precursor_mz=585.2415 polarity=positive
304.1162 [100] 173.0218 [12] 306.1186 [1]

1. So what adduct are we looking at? [2M+Na]+
2. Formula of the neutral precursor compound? C14H19NO5
3. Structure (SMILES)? c1ccc(OC)c(O)c1C(=O)NCC1(O)CCOC1C
4. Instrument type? Bruker timsTOF Pro 2
5. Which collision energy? stepped 20/40/60 eV
6. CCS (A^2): 238.0
